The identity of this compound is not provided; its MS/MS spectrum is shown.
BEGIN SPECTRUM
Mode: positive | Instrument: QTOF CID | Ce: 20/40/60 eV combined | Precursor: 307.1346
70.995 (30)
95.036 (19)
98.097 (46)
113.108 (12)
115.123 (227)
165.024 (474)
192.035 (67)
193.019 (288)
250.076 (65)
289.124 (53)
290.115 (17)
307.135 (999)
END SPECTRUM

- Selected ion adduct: [M+H]+
- Neutral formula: C13H18N6OS
- Predicted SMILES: CC1CN(C(=O)Cc2csc(-c3nnc[nH]3)n2)CC(C)N1
